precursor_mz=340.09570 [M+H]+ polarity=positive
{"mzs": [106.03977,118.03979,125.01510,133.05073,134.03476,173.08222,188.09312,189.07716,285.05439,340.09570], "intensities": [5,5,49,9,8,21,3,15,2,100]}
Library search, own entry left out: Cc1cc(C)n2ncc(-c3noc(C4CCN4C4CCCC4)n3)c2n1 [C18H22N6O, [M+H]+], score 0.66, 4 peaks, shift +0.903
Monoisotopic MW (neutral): 339.0887
What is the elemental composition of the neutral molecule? C17H14ClN5O
Precursor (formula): C17H15ClN5O+
Fragmentation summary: 125.01510 C7H6Cl+, 118.03979 C6H4N3+
Which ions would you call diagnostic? 125.01510 = chlorobenzyl
Assigned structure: CCc1nnc2ccc(-c3noc(Cc4cccc(Cl)c4)n3)cn12
Title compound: 5-[(3-CHLOROPHENYL)METHYL]-3-{3-ETHYL-[1,2,4]TRIAZOLO[4,3-A]PYRIDIN-6-YL}-1,2,4-OXADIAZOLE
Which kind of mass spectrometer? Orbitrap ID-X
Energy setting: merged NCE 20/60
